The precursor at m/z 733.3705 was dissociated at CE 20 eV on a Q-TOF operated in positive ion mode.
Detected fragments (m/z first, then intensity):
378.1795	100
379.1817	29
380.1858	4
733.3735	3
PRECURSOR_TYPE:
[2M+Na]+
Q: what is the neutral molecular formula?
C20H25N3O3
Which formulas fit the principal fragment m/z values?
378.1795 C20H25N3NaO3+
